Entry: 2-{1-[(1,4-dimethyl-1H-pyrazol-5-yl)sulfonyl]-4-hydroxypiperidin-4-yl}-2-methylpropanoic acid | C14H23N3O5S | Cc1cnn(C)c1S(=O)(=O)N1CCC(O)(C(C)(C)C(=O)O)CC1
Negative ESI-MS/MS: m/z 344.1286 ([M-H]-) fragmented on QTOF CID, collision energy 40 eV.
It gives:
69.035	6	C4H5O-
87.046	100	C4H7O2-
95.062	10	C5H7N2-
159.023	18	C5H7N2O2S-
174.034	31	C5H8N3O2S-
256.076	14	C10H14N3O3S-
256.082	3
282.127	5	C13H20N3O2S-
282.135	3
CCS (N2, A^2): 179.1
